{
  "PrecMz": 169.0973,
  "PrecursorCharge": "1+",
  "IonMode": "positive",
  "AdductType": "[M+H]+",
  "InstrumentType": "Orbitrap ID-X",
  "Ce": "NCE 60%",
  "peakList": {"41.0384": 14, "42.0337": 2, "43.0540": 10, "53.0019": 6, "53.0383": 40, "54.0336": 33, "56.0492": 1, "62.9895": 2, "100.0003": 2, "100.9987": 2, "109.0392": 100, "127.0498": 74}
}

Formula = C8H12N2O2
Fragments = 127.0498 C5H7N2O2+, 109.0392 C5H5N2O+, 43.0540 C3H7+, 41.0384 C3H5+
Neutral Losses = C3H6 (propene) to 127.0498
Smiles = Cc1cc(C(=O)O)nn1C(C)C
